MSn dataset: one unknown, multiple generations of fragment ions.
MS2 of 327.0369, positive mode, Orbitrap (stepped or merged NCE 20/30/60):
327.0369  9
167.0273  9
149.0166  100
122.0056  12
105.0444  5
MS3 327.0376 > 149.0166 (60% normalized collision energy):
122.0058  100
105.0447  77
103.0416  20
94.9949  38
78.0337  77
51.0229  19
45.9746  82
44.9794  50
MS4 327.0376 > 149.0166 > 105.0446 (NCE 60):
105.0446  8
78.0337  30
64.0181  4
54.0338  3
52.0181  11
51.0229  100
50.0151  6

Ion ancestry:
C15H11N4OS2+ -(C8H6N2OS)-> C7H5N2S+ -(CS)-> C6H5N2+
{"adduct": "[M+H]+", "formula": "C15H10N4OS2", "smiles": "n1snc2cccc(CSc3nc(=O)c4ccccc4[nH]3)c12"}
